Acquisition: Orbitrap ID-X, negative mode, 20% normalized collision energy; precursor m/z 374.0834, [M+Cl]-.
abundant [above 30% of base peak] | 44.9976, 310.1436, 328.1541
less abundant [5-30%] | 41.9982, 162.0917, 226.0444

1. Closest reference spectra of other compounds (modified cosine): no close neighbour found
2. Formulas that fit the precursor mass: C19H18ClN3O (+0.5 ppm), C11H19ClF5N3O (+0.9 ppm), C10H22N5O4PS (+2.9 ppm), C9H18F5N5OS (-3.6 ppm); 33 CHNOPSFCl formulas within 5 ppm
3. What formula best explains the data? C19H18ClN3O
4. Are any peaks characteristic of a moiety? 41.9982 = cyanate
5. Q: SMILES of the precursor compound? CC(NC(=O)Cc1cccn1-c1cccc(Cl)c1)c1cccnc1
